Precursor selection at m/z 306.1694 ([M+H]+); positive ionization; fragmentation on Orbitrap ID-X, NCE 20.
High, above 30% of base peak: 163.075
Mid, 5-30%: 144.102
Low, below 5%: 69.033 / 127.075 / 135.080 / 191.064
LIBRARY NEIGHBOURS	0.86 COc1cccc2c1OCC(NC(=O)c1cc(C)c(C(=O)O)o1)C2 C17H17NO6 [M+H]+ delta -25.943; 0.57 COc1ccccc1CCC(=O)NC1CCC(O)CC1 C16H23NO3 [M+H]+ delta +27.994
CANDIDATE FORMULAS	C15H25F2NOS (-1.2 ppm), C17H23NO4 (-1.9 ppm), C18H24FNS (+2.5 ppm), C10H23N7O2S (-4.2 ppm); 9 CHNOPSFCl formulas within 5 ppm
FORMULA	C17H23NO4
FRAGMENTS	163.075 C10H11O2+, 144.102 C7H14NO2+
RDBE	7
SMILES	CCC1OCCC1C(=O)NC1CCOc2ccc(OC)cc21
